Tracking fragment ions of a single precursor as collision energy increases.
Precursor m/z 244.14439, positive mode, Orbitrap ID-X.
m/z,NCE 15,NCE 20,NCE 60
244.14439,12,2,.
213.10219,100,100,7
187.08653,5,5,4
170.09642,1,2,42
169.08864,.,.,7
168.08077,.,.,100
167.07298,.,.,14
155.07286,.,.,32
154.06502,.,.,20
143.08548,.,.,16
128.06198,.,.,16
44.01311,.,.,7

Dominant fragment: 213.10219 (C13H13N2O+) at low energy, 168.08077 (C12H10N+) at high energy.
Q: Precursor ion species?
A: [M+H]+
Q: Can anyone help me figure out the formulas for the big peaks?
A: 213.10219 C13H13N2O+; 170.09642 C12H12N+; 168.08077 C12H10N+; 167.07298 C12H9N+; 155.07286 C11H9N+; 154.06502 C11H8N+; 128.06198 C10H8+
Q: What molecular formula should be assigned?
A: C14H17N3O
Q: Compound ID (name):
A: Frovatriptan
Q: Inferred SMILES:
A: CNC1CCc2[nH]c3ccc(C(N)=O)cc3c2C1
